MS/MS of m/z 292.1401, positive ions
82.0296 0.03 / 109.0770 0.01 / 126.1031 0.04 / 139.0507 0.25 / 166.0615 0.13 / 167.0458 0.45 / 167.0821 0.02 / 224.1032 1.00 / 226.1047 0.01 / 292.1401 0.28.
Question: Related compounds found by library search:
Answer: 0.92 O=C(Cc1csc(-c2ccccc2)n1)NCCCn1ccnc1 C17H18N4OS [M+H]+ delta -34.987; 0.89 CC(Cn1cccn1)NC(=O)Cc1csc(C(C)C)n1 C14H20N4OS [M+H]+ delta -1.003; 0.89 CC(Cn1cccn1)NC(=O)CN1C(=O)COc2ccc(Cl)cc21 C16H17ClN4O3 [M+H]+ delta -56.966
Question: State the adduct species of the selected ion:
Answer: [M+H]+
Question: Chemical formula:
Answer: C13H17N5O3
Question: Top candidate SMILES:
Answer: n1(CC(=O)NC(C)Cn2cccn2)ccc(=O)n(C)c1=O
Question: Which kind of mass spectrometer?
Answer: Bruker timsTOF Pro 2
Question: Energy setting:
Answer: 20 eV
Question: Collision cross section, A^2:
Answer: 162.7
